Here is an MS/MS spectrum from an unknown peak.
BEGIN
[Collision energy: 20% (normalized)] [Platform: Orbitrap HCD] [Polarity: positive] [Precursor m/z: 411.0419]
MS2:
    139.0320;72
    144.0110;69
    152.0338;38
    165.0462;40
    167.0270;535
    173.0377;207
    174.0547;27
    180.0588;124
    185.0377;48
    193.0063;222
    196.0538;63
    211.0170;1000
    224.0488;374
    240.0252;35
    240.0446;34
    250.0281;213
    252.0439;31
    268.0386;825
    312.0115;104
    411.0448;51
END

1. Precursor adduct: [M+H]+
2. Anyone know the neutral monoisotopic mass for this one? 410.0355
3. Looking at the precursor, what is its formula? C15H15N4O6S2+
4. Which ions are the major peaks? 268.0386 C10H10N3O4S+, 224.0488 C9H10N3O2S+, 211.0170 C8H7N2O3S+, 193.0063 C8H5N2O2S+, 167.0270 C7H7N2OS+
5. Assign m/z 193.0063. C8H5N2O2S+
6. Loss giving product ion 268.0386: C5H5NO2S
7. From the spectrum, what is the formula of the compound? C15H14N4O6S2
8. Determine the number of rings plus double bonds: 11
9. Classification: Lactams / Beta lactams
10. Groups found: carboxylic acid, amide, lactam, thioether, thiazole
11. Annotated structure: Nc1nc(C(=CCC(=O)O)C(=O)NC2C(=O)N3C(C(=O)O)=CCSC23)cs1
12. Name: ceftibuten
